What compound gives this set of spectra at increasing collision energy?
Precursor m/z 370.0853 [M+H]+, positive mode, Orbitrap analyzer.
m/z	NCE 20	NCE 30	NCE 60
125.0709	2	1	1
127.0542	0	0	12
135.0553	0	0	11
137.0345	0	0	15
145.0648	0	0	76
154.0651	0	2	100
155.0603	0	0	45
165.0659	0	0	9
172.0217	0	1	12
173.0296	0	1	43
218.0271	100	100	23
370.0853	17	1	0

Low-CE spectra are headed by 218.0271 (C11H8NO2S+); high-CE spectra are headed by 154.0651 (C11H8N+).
Q: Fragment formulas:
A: 218.0271 C11H8NO2S+, 173.0296 C10H7NS+, 172.0217 C10H6NS+, 154.0651 C11H8N+, 137.0345 C6H5N2O2+, 135.0553 C7H7N2O+, 127.0542 C10H7+
Q: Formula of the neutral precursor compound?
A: C18H15N3O4S
Q: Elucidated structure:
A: COc1ncccc1NC(=O)CN1c2cccc3cccc(c23)S1(=O)=O
